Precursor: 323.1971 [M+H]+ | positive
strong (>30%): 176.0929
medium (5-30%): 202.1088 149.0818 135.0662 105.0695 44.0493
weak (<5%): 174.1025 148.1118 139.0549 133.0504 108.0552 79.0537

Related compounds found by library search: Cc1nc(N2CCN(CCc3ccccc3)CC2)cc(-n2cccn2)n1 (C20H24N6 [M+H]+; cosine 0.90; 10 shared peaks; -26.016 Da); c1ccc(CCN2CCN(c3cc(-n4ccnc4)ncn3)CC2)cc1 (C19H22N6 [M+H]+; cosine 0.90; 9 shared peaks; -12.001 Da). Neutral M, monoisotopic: 322.1906. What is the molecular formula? C18H22N6. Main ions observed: 202.1088 C10H12N5+; 176.0929 C8H10N5+; 135.0662 C6H7N4+; 133.0504 C6H5N4+; 105.0695 C8H9+; 44.0493 C2H6N+. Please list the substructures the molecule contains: tertiary amine, benzene ring, piperazine, imidazole, pyrimidine. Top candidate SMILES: Cn1cnc2c(N3CCN(CCc4ccccc4)CC3)ncnc21. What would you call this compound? 9-methyl-6-[4-(2-phenylethyl)piperazin-1-yl]-9H-purine. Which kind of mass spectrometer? Orbitrap ID-X. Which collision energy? NCE 60.
